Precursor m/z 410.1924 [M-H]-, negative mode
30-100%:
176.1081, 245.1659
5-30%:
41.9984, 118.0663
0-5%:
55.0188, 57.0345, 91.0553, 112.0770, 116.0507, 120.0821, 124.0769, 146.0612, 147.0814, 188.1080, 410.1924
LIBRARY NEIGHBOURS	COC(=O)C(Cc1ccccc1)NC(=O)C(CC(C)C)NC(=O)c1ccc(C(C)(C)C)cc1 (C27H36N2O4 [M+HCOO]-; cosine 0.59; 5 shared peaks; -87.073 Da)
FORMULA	C23H29N3O2S
DIAGNOSTIC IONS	41.9984 = cyanate
GROUPS	amide, urea, thioether, benzene ring, piperidine
SMILES	CSc1cccc(NC(=O)N2CCCC(C)(C(=O)NCc3ccc(C)cc3)C2)c1
NAME	3-METHYL-N3-[(4-METHYLPHENYL)METHYL]-N1-[3-(METHYLSULFANYL)PHENYL]PIPERIDINE-1,3-DICARBOXAMIDE
INSTRUMENT	Orbitrap ID-X, MSn scans merged into one pseudo-MS2
COLLISION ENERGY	merged NCE 20/30/40/60
